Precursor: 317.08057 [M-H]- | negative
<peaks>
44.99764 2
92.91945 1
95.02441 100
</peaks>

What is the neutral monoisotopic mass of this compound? 318.0884. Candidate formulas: C15H15ClN4O2 (-1.6 ppm), C11H24FO3PS2 (-3.2 ppm), C10H18ClF3N4S (-4.5 ppm); 40 CHNOPSFCl formulas within 5 ppm. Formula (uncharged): C15H15ClN4O2. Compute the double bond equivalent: 10. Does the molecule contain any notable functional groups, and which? urea, benzene ring, pyrrolidine, pyrimidine, aryl chloride. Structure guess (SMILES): O=C(Nc1ccc(Cl)cc1)N1CCC(Oc2ccncn2)C1. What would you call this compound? N-(4-chlorophenyl)-3-(pyrimidin-4-yloxy)pyrrolidine-1-carboxamide. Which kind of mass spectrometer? Orbitrap ID-X. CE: NCE 60%.
